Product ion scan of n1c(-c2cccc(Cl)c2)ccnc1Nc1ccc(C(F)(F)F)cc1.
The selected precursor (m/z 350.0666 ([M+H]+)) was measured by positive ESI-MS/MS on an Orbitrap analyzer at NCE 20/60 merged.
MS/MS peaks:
strong (>30%): 350.067 [C17H12ClF3N3+] 218.053 [C11H6F2N3+] 189.022 [C10H6ClN2+] 137.015
medium (5-30%): 280.064 [C16H11ClN3+] 213.064 330.061 [C17H11ClF2N3+] 162.011 186.053 187.048 138.011 102.046 172.037 314.091 [C17H11F3N3+]
